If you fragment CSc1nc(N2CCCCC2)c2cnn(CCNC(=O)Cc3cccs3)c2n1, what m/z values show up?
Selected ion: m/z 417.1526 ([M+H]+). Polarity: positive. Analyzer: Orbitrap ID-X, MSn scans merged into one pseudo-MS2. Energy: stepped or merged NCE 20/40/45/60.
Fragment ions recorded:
INTENSE (30-100%): 97.010 [C5H5S+] 220.119 250.112 [C11H16N5S+] 276.128 [C13H18N5S+] 293.154 [C13H21N6S+]. MODERATE (5-30%): 44.979 [CHS+] 53.039 [C4H5+] 69.070 [C5H9+] 84.081 [C5H10N+] 134.046 135.030 168.048 [C8H10NOS+] 417.152 [C19H25N6OS2+]. FAINT (0-5%): 41.039 [C3H5+] 44.049 [C2H6N+] 56.049 [C3H6N+] 119.035 146.046 165.023 [C6H5N4S+].
